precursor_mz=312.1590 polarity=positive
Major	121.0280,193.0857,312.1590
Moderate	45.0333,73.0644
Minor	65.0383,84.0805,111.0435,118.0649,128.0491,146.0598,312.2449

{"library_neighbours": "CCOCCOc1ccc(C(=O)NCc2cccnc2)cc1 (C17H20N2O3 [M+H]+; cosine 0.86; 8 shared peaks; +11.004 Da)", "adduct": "[M+H]+", "candidate_formulas": "C19H21NO3 (-1.3 ppm), C10H23FN5O3P (-1.7 ppm), C14H30ClNS2 (+2.9 ppm); 15 CHNOPSFCl formulas within 5 ppm", "formula": "C19H21NO3", "smiles": "CCOCCOc1ccc(C(=O)N2CCc3ccccc32)cc1", "name": "1-[4-(2-ethoxyethoxy)benzoyl]indoline", "instrument": "Orbitrap ID-X", "collision_energy": "NCE 15/20/30/60 merged"}
